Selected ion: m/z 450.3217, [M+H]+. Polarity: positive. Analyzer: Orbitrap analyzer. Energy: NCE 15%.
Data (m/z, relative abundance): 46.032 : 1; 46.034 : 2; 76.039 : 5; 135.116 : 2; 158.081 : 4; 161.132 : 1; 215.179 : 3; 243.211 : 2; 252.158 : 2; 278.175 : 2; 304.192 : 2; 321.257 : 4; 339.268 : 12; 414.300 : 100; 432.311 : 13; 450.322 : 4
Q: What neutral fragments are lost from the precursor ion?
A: H2O (water) to 432.311, H4O2 (two waters) to 414.300
Q: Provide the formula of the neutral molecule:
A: C26H43NO5
Q: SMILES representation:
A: C12CCC3C(CC(O)C4(C)C(C(C)CCC(=O)NCC(=O)O)CCC34)C1(C)CCC(O)C2
Q: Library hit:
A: Glycodeoxycholic acid
Q: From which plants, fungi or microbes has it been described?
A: Streptomyces nigra, Caenorhabditis elegans
